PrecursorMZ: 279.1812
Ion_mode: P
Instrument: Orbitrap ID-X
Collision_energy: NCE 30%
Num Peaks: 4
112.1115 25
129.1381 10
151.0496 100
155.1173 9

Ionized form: [M+H]+. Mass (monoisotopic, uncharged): 278.1743. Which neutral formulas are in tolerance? C14H30OS2 (+0.4 ppm), C14H22N4O2 (-1.3 ppm), C9H23ClN8 (+1.8 ppm), C13H26O6 (+3.5 ppm). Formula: C14H22N4O2. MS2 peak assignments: 151.0496 C7H7N2O2+; 129.1381 C7H17N2+; 112.1115 C7H14N+. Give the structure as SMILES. COc1ccc(NC(=O)NCC2CCN(C)CC2)cn1.
